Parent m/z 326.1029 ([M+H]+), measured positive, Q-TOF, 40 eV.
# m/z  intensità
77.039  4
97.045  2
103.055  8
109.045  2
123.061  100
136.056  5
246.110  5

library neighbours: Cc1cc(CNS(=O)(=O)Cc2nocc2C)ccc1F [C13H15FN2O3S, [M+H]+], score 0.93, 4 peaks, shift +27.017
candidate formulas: C14H11F4N5 (+1.7 ppm), C16H17F2NO2S (+2.5 ppm), C16H14F3NO3 (+9.4 ppm); 61 CHNOPSFCl formulas within 10 ppm
formula: C16H17F2NO2S
fragments: 246.110 C15H14F2N+, 123.061 C8H8F+, 103.055 C8H7+, 77.039 C6H5+
smiles: Cc1ccc(F)cc1CNc1ccc(F)cc1CS(C)(=O)=O
